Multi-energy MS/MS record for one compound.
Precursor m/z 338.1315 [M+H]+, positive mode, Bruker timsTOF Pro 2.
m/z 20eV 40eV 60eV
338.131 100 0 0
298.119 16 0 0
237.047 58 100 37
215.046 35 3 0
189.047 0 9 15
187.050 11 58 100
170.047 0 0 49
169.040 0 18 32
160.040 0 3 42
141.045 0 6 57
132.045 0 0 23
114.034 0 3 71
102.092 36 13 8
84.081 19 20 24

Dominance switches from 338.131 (C16H18F2N3O3+) to 187.050 (C10H7N2O2+) across the collision energy range.
{"formula": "C16H17F2N3O3", "smiles": "c1(OC(F)F)cccc(-c2n[nH]cc2C(=O)N2CCC(O)CC2)c1"}
